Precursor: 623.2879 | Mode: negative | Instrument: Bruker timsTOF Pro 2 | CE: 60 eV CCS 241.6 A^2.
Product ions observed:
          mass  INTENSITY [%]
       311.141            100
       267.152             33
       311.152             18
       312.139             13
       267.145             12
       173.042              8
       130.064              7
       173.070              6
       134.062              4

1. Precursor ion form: [2M-H]-
2. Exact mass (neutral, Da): 312.1474
3. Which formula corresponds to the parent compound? C18H20N2O3
4. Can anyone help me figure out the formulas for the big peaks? 311.141 C18H19N2O3-; 267.152 C17H19N2O-; 134.062 C8H8NO-
5. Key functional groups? carboxylic acid, amide, benzene ring, indole, piperidine
6. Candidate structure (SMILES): Cn1ccc2c(C(=O)N3CCC4(CC3)CC4C(=O)O)cccc21
7. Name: 6-(1-methyl-1H-indole-4-carbonyl)-6-azaspiro[2.5]octane-1-carboxylic acid
